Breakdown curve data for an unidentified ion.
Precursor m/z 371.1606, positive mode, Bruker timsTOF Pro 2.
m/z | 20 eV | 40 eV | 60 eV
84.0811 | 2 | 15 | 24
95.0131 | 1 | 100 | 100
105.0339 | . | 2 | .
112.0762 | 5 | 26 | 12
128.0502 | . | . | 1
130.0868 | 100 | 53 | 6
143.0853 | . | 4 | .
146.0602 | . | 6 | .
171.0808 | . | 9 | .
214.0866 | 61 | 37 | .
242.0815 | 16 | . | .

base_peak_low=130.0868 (C6H12NO2+); base_peak_high=95.0131 (C5H3O2+)
Q: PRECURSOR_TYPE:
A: [M+H]+
Q: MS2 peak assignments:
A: 242.0815 C14H12NO3+; 214.0866 C13H12NO2+; 130.0868 C6H12NO2+; 112.0762 C6H10NO+; 95.0131 C5H3O2+; 84.0811 C5H10N+
Q: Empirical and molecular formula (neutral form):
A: C20H22N2O5
Q: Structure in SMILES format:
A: O=C(NC(Cc1ccccc1)C(=O)N1CCCC(C(=O)O)C1)c1ccco1
Q: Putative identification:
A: 1-{2-[(furan-2-yl)formamido]-3-phenylpropanoyl}piperidine-3-carboxylic acid
